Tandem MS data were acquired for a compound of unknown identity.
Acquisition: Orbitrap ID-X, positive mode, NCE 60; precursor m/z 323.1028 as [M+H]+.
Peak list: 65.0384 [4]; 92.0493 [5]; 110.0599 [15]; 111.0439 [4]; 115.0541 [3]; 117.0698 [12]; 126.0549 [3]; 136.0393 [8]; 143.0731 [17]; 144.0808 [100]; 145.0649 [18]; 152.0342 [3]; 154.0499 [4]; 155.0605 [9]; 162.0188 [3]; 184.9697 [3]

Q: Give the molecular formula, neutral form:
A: C18H14N2O4
Q: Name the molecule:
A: FzM1.8
Q: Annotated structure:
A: O=C(Nc1cc(O)cc(C(=O)O)c1)Nc1ccc2ccccc2c1
